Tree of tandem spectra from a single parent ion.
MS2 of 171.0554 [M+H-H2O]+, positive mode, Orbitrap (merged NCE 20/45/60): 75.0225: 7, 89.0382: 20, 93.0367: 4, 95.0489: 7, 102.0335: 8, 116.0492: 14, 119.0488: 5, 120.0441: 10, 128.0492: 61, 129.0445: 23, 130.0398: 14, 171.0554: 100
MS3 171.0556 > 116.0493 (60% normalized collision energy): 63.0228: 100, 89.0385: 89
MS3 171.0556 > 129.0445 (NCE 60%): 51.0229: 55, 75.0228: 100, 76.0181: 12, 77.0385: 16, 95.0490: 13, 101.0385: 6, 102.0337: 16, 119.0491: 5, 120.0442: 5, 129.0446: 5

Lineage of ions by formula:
C10H7N2O+ -(C2HNO)-> C8H6N+
C10H7N2O+ -(C2H2O)-> C8H5N2+
1. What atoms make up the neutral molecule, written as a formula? C10H8N2O2
2. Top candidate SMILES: OC(=O)c1cnc2ccccc2c1N
